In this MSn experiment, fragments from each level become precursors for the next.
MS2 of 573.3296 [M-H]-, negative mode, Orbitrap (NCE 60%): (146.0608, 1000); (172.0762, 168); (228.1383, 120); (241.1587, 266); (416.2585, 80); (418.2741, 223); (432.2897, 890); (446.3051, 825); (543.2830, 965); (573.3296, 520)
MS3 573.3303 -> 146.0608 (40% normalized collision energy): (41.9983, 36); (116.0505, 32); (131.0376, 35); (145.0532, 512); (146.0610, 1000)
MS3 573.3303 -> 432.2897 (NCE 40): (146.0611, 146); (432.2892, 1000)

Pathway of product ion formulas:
C33H44F3N2O3- -(C24H36F3NO2)-> C9H8NO-
C33H44F3N2O3- -(C4H6F3NO)-> C29H38NO2-
Elemental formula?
C33H45F3N2O3
What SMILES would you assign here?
CC1(C)CCC2(C(=O)NCC(F)(F)F)CCC3(C)C(C(=O)CC4C5(C)C=C(C#N)C(=O)C(C)(C)C5CCC43C)C2C1
Identify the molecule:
CDDO-dhTFEA
